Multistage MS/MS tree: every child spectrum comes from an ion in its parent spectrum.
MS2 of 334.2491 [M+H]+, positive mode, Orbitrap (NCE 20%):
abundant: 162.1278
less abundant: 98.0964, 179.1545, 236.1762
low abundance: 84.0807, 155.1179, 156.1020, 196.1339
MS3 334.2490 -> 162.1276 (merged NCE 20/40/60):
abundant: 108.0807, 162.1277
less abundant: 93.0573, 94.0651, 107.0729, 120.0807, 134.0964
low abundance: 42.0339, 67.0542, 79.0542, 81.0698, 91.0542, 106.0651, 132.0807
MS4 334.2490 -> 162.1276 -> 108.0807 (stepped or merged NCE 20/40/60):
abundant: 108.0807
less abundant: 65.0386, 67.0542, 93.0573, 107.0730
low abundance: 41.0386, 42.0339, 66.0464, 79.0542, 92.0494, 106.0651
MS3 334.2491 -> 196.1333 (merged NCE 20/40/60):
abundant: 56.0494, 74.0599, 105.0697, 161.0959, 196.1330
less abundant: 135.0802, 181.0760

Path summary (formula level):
C19H32N3O2+ -(C8H16N2O2)-> C11H16N+ -(C4H6)-> C7H10N+
C19H32N3O2+ -(C8H14N2)-> C11H18NO2+
1. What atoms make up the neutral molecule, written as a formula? C19H31N3O2
2. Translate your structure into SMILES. Cn1cccc1C1CCCCCN1C(=O)CNC(=O)CC(C)(C)C
